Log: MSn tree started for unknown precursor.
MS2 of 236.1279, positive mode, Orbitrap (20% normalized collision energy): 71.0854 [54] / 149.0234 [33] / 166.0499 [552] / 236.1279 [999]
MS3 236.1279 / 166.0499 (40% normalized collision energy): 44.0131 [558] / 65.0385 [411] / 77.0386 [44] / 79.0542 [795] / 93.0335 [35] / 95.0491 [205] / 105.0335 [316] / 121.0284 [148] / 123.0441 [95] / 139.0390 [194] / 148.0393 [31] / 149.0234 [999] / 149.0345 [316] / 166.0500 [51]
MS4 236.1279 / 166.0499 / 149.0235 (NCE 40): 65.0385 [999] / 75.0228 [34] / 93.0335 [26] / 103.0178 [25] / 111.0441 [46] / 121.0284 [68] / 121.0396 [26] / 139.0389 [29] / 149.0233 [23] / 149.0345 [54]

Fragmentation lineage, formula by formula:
C13H18NO3+, minus C5H10 gives C8H8NO3+, minus H3N gives C8H5O3+
How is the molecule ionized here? [M+H]+
Predicted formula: C13H17NO3
Proposed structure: CC(C)(C)CNC(=O)c1ccc(C(=O)O)cc1
